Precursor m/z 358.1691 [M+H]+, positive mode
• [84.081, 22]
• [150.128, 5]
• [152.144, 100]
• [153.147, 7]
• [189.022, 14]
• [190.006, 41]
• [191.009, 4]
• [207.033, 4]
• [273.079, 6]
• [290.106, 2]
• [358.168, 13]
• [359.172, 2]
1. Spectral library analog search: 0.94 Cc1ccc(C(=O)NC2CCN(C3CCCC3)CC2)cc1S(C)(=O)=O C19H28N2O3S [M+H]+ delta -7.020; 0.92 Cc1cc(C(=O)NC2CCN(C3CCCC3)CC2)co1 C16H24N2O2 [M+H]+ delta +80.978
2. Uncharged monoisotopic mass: 357.1608
3. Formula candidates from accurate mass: C20H24ClN3O (+2.9 ppm), C13H26F2N3O4P (-3.0 ppm), C14H26ClF2N3O3 (-3.5 ppm), C21H19N5O (+8.0 ppm); 53 CHNOPSFCl formulas within 10 ppm
4. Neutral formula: C20H24ClN3O
5. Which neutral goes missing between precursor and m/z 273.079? C5H11N
6. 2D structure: O=C(NC1CCN(C2CCCC2)CC1)c1cc(Cl)cc2cccnc12
7. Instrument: Bruker timsTOF Pro 2
8. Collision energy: 40 eV
9. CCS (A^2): 187.0
